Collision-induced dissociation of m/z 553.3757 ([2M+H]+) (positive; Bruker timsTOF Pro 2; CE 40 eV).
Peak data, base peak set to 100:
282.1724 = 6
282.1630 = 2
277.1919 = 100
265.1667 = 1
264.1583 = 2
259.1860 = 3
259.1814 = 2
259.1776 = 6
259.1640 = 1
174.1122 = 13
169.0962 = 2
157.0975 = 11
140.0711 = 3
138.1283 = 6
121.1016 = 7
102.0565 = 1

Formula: C16H24N2O2
Smiles: O=C1CCC(CC(=O)NCC2CC3C=CC2CC3)CN1
